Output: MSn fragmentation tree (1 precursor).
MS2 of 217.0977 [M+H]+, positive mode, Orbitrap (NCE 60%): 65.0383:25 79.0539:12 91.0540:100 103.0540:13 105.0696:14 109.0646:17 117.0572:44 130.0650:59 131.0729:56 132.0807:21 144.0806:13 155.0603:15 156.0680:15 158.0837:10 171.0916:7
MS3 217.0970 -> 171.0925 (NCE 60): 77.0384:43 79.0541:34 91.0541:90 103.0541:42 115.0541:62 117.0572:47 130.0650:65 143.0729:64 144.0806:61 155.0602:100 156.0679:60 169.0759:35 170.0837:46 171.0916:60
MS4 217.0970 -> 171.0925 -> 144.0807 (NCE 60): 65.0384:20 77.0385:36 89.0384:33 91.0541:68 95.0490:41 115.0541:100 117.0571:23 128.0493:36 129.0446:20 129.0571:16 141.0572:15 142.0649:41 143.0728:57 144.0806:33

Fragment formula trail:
C12H13N2O2+ -(CH2O2)-> C11H11N2+ -(CHN)-> C10H10N+
formula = C12H12N2O2
smiles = C(=O)(O)c1cnn(-c2ccc(C)cc2)c1C
name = 5-methyl-1-(4-methylphenyl)-1H-pyrazole-4-carboxylic acid
